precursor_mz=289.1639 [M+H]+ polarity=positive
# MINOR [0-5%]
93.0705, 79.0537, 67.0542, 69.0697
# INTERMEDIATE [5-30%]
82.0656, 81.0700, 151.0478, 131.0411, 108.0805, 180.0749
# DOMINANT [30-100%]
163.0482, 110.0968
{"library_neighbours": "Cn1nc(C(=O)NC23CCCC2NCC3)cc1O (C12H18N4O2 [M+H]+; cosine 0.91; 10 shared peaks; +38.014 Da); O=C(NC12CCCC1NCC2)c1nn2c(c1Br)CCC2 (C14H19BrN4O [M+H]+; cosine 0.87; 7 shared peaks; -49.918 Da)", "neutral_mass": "288.1562", "candidate_formulas": "C13H19F3N4 (+1.5 ppm), C8H22F2N6OS (+7.8 ppm), C8H20N10S (-9.3 ppm); 16 CHNOPSFCl formulas within 10 ppm", "formula": "C13H19F3N4", "groups": "secondary amine, pyrrolidine, pyrazole, trifluoromethyl", "smiles": "c1(CNC23CCCC2NCC3)cc(C(F)(F)F)nn1C", "instrument": "Bruker timsTOF Pro 2", "collision_energy": "40 eV", "ccs": "160.0"}
